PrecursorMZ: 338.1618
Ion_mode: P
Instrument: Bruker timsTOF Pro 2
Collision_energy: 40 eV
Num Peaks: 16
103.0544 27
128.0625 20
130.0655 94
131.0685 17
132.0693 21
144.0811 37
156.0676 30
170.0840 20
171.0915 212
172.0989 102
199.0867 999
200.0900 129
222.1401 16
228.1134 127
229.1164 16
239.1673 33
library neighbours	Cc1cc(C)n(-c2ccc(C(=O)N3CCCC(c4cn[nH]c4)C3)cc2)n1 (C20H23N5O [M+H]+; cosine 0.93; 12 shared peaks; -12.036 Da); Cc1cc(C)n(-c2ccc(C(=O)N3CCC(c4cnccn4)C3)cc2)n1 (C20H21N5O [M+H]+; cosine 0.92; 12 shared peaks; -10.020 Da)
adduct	[M+H]+
neutral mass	337.1539
formula	C18H19N5O2
fragments	228.1134 C13H14N3O+; 199.0867 C12H11N2O+; 172.0989 C11H12N2+; 171.0915 C11H11N2+
groups	amide; benzene ring; pyrazole
smiles	Cc1cc(C)n(-c2ccc(C(=O)NCc3nnc(C4CC4)o3)cc2)n1
